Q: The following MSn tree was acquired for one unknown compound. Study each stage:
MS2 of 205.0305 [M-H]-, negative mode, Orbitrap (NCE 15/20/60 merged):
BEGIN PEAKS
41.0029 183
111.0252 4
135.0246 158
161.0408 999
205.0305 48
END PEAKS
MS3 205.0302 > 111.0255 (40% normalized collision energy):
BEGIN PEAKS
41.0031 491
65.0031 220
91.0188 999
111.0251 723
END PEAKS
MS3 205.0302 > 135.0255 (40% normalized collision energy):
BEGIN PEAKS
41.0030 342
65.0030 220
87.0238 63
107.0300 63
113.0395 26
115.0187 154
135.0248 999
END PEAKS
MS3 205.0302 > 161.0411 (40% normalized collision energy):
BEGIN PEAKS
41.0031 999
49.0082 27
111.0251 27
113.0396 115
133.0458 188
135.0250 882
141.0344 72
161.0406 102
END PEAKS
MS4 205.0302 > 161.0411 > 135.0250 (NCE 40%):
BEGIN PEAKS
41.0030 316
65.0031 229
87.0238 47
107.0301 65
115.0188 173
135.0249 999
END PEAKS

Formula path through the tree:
C11H6FO3- -(CO2)-> C10H6FO- -(C2H2)-> C8H4FO-
FORMULA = C11H7FO3
SMILES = c1cc(F)ccc1-c1ccoc1C(=O)O
